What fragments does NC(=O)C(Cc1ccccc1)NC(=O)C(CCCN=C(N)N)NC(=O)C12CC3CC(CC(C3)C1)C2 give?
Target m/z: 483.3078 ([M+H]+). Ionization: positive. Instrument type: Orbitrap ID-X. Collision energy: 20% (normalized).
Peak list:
Ion m/z, Abund, annotation
165.1020, 4, C9H13N2O+
302.1855, 4, C17H24N3O2+
319.2129, 9, C17H27N4O2+
483.3076, 100, C26H39N6O3+
